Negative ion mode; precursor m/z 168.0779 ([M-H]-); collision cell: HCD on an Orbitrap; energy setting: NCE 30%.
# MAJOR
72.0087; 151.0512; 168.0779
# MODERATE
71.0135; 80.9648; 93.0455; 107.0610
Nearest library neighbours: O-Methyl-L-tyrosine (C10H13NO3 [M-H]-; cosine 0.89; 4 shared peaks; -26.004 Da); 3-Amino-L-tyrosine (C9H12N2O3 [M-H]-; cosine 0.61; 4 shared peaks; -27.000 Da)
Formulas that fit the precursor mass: C7H11N3O2 (+0.3 ppm)
Which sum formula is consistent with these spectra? C7H11N3O2
Which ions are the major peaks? 151.0512 C7H7N2O2-; 107.0610 C6H7N2-; 93.0455 C5H5N2-; 72.0087 C2H2NO2-; 71.0135 C3H3O2-
